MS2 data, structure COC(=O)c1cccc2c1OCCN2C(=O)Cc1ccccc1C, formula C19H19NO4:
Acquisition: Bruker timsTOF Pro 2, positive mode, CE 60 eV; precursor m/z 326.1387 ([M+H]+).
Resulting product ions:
162.056 16, 135.068 7, 134.060 13, 133.053 5, 120.045 8, 117.057 2, 116.050 3, 106.065 15, 106.029 8, 105.070 100, 105.034 4, 103.055 17, 91.054 2, 79.054 32, 78.034 3, 77.039 31
Ion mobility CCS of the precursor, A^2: 177.6
